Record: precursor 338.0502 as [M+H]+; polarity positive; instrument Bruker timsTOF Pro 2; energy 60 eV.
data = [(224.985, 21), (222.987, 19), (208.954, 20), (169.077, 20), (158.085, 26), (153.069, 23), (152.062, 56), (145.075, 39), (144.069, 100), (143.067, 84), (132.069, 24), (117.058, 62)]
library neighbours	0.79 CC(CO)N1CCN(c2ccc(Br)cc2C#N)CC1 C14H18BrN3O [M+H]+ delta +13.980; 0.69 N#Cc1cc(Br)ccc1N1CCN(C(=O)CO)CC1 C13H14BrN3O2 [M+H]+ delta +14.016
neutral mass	337.0426
formula	C14H16BrN3O2
smiles	C(C)(O)C(=O)N1CCN(c2ccc(Br)cc2C#N)CC1
